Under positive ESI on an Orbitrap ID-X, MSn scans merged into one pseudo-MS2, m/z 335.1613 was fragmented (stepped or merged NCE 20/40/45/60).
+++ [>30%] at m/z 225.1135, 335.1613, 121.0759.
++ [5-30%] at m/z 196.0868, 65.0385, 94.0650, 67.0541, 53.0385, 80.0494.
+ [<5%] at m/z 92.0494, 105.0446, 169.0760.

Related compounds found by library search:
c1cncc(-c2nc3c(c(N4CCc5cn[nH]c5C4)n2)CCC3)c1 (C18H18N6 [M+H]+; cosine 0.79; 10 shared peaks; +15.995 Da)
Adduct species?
[M+H]+
Formula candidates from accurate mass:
C18H18N6O (-0.6 ppm), C10H20ClFN10 (-1.4 ppm), C17H22F4O2 (-4.7 ppm); 24 CHNOPSFCl formulas within 5 ppm
Empirical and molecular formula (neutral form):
C18H18N6O
Formula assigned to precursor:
C18H19N6O+
Which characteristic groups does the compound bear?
pyridine, pyrimidine
Proposed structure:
c1ccncc1-c1nc2c(c(NCc3nc(C4CC4)no3)n1)CCC2
